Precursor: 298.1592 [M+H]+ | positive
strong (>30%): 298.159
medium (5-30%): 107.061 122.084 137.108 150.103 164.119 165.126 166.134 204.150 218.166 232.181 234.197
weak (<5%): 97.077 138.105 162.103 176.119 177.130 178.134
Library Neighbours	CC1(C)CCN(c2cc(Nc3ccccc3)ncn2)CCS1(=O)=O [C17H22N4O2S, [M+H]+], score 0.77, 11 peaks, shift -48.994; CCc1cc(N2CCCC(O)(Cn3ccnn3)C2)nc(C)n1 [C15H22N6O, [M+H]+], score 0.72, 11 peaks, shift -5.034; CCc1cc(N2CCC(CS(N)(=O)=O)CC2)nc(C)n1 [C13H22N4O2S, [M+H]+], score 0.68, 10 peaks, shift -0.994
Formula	C14H23N3O2S
Precursor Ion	C14H24N3O2S+
Fragments	166.134 C9H16N3+, 164.119 C9H14N3+, 150.103 C8H12N3+
Smiles	CCc1cc(N2CCC(C)(C)S(=O)(=O)CC2)nc(C)n1
Instrument	Bruker timsTOF Pro 2
Collision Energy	20/40/60 eV combined
Ccs	170.0
